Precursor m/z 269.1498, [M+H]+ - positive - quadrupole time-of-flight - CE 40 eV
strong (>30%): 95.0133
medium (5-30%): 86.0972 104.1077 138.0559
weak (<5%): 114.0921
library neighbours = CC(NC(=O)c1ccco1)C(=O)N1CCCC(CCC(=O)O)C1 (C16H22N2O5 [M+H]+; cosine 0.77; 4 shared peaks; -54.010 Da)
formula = C13H20N2O4
fragments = 104.1077 C5H14NO+, 95.0133 C5H3O2+, 86.0972 C5H12N+
smiles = CCCN(CCO)C(=O)C(C)NC(=O)c1ccoc1
name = 2-[(furan-3-yl)formamido]-N-(2-hydroxyethyl)-N-propylpropanamide
